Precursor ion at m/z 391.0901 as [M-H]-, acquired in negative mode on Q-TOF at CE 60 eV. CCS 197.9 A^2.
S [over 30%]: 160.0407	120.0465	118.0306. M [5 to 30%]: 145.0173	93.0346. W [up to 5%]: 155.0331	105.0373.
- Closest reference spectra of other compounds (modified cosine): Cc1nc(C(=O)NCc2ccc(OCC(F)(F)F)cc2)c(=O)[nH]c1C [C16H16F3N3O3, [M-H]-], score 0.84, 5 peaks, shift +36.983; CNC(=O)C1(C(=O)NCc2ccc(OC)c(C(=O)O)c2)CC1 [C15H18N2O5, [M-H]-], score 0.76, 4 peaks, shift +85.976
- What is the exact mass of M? 392.0984
- Candidate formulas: C9H17Cl2F3N10 (+1.8 ppm), C19H15F3N2O4 (-2.6 ppm), C22H17ClF4 (+4.8 ppm), C12H15ClF6N6 (+5.8 ppm), C20H16N4O3S (+7.8 ppm); 187 CHNOPSFCl formulas within 10 ppm
- So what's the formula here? C19H15F3N2O4
- Precursor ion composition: C19H14F3N2O4-
- Key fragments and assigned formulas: 160.0407 C9H6NO2-; 145.0173 C8H3NO2-; 93.0346 C6H5O-
- Predicted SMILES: CN1C(=O)c2ccc(C(=O)NCc3ccc(OCC(F)(F)F)cc3)cc2C1=O
